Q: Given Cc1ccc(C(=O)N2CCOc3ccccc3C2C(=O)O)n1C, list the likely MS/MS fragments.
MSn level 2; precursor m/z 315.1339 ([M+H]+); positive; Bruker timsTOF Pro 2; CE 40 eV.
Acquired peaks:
94.066 5 C6H8N+
122.061 100 C7H8NO+
148.076 6 C9H10NO+
